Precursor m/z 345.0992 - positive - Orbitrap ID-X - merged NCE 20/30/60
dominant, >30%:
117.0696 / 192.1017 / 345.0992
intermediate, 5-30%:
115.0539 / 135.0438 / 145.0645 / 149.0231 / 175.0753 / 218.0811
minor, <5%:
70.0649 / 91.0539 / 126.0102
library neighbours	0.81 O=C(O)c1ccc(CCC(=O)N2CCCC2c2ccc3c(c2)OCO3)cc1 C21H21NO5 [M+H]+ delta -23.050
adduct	[M+H]+
neutral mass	344.0928
candidate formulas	C9H21N4O6PS (-0.1 ppm), C15H21Cl2F3O (-0.7 ppm), C8H15ClF2N8O3 (-1.3 ppm), C18H17ClN2O3 (-2.5 ppm), C10H22FN4O2PS2 (+3.9 ppm); 47 CHNOPSFCl formulas within 5 ppm
formula	C18H17ClN2O3
groups	urea; benzene ring; pyrrolidine; aryl chloride
smiles	O=C(Nc1ccccc1Cl)N1CCC(c2ccc3c(c2)OCO3)C1
